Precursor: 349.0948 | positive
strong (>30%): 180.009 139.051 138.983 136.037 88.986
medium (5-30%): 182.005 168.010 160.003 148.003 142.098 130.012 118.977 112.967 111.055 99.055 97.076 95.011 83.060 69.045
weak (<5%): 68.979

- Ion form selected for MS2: [M+H]+
- What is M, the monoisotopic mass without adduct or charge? 348.0868
- What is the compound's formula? C13H15F3N4O2S
- Name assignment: 8-{[2-methyl-4-(trifluoromethyl)-1,3-thiazol-5-yl]methyl}-octahydro-1H-[1,4]diazino[1,2-a]pyrazine-3,4-dione
- Connectivity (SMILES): Cc1nc(C(F)(F)F)c(CN2CCN3C(=O)C(=O)NCC3C2)s1
- Instrument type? Bruker timsTOF Pro 2
- Collision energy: 60 eV
- Collision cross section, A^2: 175.5
